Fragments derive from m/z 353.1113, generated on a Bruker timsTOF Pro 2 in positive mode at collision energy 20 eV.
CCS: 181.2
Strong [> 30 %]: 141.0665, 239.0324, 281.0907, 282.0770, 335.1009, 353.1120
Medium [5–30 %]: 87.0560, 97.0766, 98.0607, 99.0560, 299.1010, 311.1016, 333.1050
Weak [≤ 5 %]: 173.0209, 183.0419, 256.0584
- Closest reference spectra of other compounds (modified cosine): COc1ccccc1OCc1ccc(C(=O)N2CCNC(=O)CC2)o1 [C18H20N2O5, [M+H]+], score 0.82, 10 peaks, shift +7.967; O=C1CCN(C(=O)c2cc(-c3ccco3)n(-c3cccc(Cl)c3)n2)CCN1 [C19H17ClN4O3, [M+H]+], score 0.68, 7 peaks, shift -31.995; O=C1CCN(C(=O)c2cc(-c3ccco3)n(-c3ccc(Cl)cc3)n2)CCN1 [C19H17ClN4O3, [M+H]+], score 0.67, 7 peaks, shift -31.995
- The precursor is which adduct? [M+H]+
- Which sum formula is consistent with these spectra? C17H15F3N2O3
- Loss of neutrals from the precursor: H2O (water) to 335.1009
- Resolved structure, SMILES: O=C1CCN(C(=O)c2ccc(-c3cccc(C(F)(F)F)c3)o2)CCN1
